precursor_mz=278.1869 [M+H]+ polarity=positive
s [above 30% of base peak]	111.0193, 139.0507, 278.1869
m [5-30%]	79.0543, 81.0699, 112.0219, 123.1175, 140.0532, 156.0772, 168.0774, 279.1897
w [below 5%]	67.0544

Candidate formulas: C12H24FN3O3 (-2.0 ppm), C15H23N3O2 (+2.2 ppm), C13H28NO3P (-3.8 ppm), C8H20FN9O (+7.7 ppm); 7 CHNOPSFCl formulas within 10 ppm
Q: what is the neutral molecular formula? C15H23N3O2
Give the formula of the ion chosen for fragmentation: C15H24N3O2+
Identify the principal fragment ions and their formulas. 168.0774 C7H10N3O2+; 156.0772 C6H10N3O2+; 139.0507 C6H7N2O2+; 111.0193 C4H3N2O2+; 81.0699 C6H9+
Number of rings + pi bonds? 6
SMILES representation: CCOc1cc(C(=O)N2CCCC23CCCCC3)n[nH]1
MS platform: Bruker timsTOF Pro 2
Energy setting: stepped 20/40/60 eV
CCS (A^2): 166.8
